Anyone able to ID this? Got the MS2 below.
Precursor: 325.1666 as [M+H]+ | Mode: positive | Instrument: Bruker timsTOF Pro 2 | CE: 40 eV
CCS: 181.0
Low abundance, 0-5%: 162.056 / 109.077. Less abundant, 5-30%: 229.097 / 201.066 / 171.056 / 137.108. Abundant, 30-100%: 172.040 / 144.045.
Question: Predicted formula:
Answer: C18H20N4O2
Question: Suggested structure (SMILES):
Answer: Cc1cc(C)n(CCCNC(=O)c2cc3ccccc3c(=O)[nH]2)n1
